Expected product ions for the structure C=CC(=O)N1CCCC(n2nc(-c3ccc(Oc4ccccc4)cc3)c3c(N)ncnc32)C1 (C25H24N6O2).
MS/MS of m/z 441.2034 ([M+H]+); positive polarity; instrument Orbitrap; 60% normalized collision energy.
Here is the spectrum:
84.0804 100
138.0911 41
304.1200 16
55.0176 10
56.0493 4
84.0440 3
